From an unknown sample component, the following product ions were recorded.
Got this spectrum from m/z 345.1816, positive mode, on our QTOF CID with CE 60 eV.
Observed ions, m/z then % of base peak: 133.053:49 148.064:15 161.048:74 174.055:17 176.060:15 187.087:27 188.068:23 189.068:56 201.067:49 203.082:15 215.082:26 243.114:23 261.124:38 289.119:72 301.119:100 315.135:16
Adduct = [M+H]+
Formula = C19H24N2O4
Smiles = CCOc1cc2nccc(N3CCC(C(=O)O)CC3)c2cc1OCC
